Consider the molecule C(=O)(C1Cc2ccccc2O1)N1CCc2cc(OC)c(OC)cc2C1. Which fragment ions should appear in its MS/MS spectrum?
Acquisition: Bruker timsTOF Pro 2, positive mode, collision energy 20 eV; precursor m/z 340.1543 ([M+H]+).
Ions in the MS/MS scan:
340.1543 (100, C20H22NO4+), 194.1177 (46, C11H16NO2+), 179.1073 (12, C11H15O2+), 165.0912 (8, C10H13O2+), 119.0497 (8, C8H7O+), 220.0973 (6, C12H14NO3+), 192.1025 (6, C11H14NO2+), 177.0913 (6, C11H13O2+), 222.1123 (4, C12H16NO3+), 179.0941 (3, C10H13NO2+), 147.0448 (2, C9H7O2+)
